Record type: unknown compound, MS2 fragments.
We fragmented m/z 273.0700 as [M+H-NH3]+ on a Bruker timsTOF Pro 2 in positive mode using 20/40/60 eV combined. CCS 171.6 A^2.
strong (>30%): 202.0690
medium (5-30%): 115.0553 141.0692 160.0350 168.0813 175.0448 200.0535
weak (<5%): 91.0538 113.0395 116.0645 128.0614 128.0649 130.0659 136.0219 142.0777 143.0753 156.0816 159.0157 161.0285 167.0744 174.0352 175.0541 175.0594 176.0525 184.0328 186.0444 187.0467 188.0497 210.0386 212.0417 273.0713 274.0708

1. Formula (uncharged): C14H15N3O2S
2. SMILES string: CC(Nc1cccc(-c2ccsc2)c1)C(=O)NC(N)=O
